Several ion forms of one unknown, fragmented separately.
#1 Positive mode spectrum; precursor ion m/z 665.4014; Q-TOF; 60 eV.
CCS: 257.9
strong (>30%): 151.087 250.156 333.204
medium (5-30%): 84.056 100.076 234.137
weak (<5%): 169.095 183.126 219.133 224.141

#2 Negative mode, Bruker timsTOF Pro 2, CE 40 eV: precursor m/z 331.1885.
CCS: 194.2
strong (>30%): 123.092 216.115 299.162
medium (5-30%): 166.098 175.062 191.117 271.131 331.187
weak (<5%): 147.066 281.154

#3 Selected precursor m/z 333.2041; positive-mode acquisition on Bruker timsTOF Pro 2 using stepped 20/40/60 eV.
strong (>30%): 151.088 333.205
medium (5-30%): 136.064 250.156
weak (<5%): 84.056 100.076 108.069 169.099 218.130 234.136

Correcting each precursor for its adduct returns 332.1971 from 665.4014 as [2M+H]+, 332.1958 from 331.1885 as [M-H]-, 332.1968 from 333.2041 as [M+H]+.
Question: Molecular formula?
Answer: C16H24N6O2
Question: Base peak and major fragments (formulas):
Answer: from the [2M+H]+ precursor, 333.204 C16H25N6O2+, 250.156 C13H20N3O2+, 151.087 C8H11N2O+, 100.076 C5H10NO+, 84.056 C3H6N3+
Question: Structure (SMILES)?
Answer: COC1CC(c2nncn2C)N(C(=O)c2cc(C(C)(C)C)n[nH]2)C1
